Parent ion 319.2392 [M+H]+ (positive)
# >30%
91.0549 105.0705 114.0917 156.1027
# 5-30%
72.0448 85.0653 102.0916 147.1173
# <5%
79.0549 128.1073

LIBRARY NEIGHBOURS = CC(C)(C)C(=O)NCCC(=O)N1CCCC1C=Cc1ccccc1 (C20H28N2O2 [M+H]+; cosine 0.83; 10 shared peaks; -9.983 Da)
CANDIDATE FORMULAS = C17H35O3P (-1.4 ppm), C12H30N8S (+1.6 ppm), C19H30N2O2 (+3.8 ppm); 10 CHNOPSFCl formulas within 10 ppm
FORMULA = C19H30N2O2
SMILES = CC(NC(=O)CCNC(=O)C(C)(C)C)C(C)(C)c1ccccc1
INSTRUMENT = Bruker timsTOF Pro 2
COLLISION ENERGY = 40 eV
CCS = 184.5
